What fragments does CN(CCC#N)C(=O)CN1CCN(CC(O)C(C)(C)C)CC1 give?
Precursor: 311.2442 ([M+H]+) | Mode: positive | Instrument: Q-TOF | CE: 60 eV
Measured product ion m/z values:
s 30-100%:
97.077, 98.085
m 5-30%:
70.067, 82.066, 83.062, 86.061, 100.077, 111.092, 112.100, 113.108, 124.100, 143.119
Collision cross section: 175.1
